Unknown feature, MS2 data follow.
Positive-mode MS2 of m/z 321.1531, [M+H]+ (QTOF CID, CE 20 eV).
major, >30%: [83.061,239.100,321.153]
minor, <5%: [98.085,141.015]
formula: C16H18F2N4O
smiles: CN1CCN(C(=O)c2ccc(F)c(F)c2)CC1c1nccn1C
